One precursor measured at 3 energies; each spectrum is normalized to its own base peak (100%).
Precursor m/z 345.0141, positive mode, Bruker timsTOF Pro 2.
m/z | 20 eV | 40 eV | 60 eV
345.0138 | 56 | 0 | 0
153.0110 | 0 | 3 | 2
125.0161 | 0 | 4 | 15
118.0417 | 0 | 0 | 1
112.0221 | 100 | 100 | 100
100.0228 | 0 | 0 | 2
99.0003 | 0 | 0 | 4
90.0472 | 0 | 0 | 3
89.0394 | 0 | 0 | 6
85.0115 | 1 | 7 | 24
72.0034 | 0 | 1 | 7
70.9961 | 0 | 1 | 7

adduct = [M+H]+
formula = C13H13ClN2O3S2
smiles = Cc1cnc(CNS(=O)(=O)c2cc(Cl)cc3c2OCC3)s1
name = 5-chloro-N-[(5-methyl-1,3-thiazol-2-yl)methyl]-2,3-dihydro-1-benzofuran-7-sulfonamide
